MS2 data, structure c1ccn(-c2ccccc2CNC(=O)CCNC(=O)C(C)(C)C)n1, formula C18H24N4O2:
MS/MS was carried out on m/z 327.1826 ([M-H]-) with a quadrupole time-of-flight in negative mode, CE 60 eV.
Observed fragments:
116.051 100 C8H6N-
143.061 42 C9H7N2-
145.077 23 C9H9N2-
82.030 15 C4H4NO-
67.030 12 C3H3N2-
100.076 5 C5H10NO-
102.032 4
92.050 2 C6H6N-
117.048 2
109.040 2 C5H5N2O-
CCS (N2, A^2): 183.7
